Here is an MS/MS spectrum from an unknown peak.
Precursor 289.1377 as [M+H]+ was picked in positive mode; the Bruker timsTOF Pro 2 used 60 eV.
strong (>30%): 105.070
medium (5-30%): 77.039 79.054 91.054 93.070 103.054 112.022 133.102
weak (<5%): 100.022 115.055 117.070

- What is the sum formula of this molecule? C16H20N2OS
- Inferred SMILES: Cc1ccc(C(C)(C)C(=O)NCCc2nccs2)cc1
- What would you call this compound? 2-methyl-2-(4-methylphenyl)-N-[2-(1,3-thiazol-2-yl)ethyl]propanamide
